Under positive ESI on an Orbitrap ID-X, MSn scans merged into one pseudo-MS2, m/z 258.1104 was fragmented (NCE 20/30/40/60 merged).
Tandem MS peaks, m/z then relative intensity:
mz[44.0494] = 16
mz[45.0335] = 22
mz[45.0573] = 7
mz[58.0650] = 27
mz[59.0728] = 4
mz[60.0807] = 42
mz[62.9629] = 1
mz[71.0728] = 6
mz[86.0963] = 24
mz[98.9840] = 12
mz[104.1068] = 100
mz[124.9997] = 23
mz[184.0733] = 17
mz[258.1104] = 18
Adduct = [M]+
Formula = C8H21NO6P+
Np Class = Fatty acids / Glycerophospholipids
Name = Choline Alfoscerate
Smiles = C[N+](C)(C)CCOP(=O)(O)OCC(O)CO
